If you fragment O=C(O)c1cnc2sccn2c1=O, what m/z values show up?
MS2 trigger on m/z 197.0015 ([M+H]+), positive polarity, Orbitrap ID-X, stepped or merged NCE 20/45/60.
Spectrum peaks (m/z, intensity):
tall, > 30 %: 129.0114 197.0017 [C7H5N2O3S+]
medium, 5–30 %: 56.9791 58.9947 76.9980 86.0032 111.0008 116.0051 125.0104 178.9912 [C7H3N2O2S+]
short, ≤ 5 %: 63.9974 83.9899
